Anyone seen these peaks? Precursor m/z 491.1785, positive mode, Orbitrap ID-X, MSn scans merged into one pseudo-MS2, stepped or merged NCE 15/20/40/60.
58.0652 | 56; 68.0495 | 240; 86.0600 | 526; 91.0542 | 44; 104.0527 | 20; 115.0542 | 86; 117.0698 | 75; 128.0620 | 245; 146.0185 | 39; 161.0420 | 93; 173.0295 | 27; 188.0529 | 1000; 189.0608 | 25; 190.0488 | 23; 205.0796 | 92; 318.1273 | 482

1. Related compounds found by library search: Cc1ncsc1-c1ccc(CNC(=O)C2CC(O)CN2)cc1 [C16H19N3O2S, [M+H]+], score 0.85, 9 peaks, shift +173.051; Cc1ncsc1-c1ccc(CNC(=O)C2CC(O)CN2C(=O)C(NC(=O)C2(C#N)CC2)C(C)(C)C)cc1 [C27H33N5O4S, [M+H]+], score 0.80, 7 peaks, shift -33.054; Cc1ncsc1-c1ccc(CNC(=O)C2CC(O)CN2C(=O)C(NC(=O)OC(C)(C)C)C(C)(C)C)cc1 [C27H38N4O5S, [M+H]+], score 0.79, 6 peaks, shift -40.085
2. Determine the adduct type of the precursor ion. [M+H]+
3. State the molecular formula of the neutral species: C23H30N4O4S2
4. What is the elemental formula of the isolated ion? C23H31N4O4S2+
5. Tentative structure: CC(=O)NC(C(=O)N1CC(O)CC1C(=O)NCc1ccc(-c2scnc2C)cc1)C(C)(C)S
